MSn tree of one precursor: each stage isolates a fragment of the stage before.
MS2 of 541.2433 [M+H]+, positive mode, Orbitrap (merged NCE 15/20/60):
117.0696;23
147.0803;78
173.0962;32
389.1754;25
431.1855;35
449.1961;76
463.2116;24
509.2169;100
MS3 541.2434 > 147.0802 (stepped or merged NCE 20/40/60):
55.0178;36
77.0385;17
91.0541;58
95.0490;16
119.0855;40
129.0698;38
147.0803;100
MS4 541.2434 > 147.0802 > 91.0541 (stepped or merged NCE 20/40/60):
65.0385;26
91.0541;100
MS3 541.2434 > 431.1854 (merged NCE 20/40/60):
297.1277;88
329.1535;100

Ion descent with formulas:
C30H37O9+ -(C20H26O8)-> C10H11O+ -(C3H4O)-> C7H7+
C30H37O9+ -(C3H10O4)-> C27H27O5+
formula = C30H36O9
class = Lipids and lipid-like molecules > Prenol lipids > Triterpenoids
name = Nimbin
smiles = COC(=O)CC1C2(C)C3=C(C)C(c4ccoc4)CC3OC2C(OC(C)=O)C2C(C)(C(=O)OC)C=CC(=O)C21C
main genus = Azadirachta
